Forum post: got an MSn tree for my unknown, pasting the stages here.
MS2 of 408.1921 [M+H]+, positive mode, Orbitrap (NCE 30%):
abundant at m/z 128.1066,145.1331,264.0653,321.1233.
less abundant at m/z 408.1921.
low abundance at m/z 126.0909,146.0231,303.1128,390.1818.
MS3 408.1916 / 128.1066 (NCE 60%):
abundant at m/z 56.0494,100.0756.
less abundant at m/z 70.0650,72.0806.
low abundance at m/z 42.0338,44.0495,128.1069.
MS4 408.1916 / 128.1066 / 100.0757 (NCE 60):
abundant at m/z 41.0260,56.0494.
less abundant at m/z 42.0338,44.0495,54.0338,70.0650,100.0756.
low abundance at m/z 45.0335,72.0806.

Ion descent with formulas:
C23H26N3O4+, minus C16H12N2O3 gives C7H14NO+, minus C2H4 gives C5H10NO+
Formula: C23H25N3O4
Smiles: O=C(Nc1ccccc1C(=O)NCCCN1CCOCC1)c1cc2ccccc2o1
